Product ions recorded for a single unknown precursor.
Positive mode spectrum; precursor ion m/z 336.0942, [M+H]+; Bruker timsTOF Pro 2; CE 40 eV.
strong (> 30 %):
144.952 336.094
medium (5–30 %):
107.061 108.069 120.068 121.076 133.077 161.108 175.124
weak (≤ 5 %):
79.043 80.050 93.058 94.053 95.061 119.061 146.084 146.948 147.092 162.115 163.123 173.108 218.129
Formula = C16H18ClN3OS
Smiles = O=C(NCC1CCN(c2ccncc2)CC1)c1ccc(Cl)s1
Name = 5-chloro-N-{[1-(pyridin-4-yl)piperidin-4-yl]methyl}thiophene-2-carboxamide
